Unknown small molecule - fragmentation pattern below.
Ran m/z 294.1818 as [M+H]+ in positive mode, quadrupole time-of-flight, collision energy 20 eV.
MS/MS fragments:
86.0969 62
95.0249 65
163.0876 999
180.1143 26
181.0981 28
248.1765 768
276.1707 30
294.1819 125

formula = C15H23N3O3
smiles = CC(C)CC(NC(=O)c1ccn(C2CCCC2)n1)C(=O)O
